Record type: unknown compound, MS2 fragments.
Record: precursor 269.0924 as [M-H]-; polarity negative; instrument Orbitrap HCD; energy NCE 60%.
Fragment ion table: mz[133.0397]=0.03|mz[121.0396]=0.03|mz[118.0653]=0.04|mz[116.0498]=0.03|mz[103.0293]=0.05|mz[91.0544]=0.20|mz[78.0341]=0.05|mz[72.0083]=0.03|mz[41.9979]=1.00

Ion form [M-H]-; neutral M computed as 269.0924 + 1.0073 = 270.0997.
13 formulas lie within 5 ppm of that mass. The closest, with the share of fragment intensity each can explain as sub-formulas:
C9H15N6O2P +1.0 ppm, 100%
C15H14N2O3 -2.8 ppm, 100%
C8H11FN8O2 +2.9 ppm, 100%
Result: C15H14N2O3 (-2.8 ppm, RDBE 10). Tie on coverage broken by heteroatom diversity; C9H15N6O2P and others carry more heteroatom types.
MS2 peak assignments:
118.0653 C8H8N-, loss of C7H5NO3
103.0293 C6H3N2-, loss of C9H10O3
91.0544 C7H7-, loss of C8H6N2O3
78.0341 C5H4N-, loss of C10H9NO3
41.9979 CNO-, loss of C14H13NO2; cyanate
Fragments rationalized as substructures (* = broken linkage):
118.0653 *NC(*)Cc1ccccc1
91.0544 *Cc1ccccc1
78.0341 *c1cccnc1
Everything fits 3-phenyl-2-[(pyridin-3-yl)formamido]propanoic acid, C15H14N2O3, SMILES O=C(NC(Cc1ccccc1)C(=O)O)c1cccnc1.
